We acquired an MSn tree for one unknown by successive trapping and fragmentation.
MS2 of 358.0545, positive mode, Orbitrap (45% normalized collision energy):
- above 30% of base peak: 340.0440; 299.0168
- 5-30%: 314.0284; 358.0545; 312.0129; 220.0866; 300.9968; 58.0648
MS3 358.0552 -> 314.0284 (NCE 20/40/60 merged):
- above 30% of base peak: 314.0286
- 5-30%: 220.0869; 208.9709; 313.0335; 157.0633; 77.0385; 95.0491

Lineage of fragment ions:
C17H17BrN3O+ -(C2H4O)-> C15H13BrN3+
Which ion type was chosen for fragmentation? [M+H]+. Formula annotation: C17H16BrN3O. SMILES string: CN(CCO)c1nc(-c2ccccc2)c2cc(Br)ccc2n1.
